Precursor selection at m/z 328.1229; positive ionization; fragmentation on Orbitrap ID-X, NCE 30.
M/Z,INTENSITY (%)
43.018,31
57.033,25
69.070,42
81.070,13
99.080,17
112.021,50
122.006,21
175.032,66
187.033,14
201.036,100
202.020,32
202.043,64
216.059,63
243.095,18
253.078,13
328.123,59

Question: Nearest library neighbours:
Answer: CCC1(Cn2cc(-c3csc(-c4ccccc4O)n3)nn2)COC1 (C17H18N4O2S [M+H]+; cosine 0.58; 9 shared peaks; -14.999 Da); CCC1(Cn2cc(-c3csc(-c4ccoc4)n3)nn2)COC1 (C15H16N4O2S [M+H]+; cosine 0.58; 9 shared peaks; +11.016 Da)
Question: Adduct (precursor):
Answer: [M+H]+
Question: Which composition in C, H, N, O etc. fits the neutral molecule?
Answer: C16H17N5OS
Question: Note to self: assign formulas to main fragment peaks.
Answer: 216.059 C11H10N3S+, 202.043 C10H8N3S+, 201.036 C10H7N3S+, 99.080 C6H11O+, 81.070 C6H9+, 69.070 C5H9+, 57.033 C3H5O+, 43.018 C2H3O+
Question: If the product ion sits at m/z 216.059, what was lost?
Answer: C5H8N2O
Question: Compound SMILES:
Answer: CCC1(Cn2cc(-c3csc(-c4ccccn4)n3)nn2)COC1
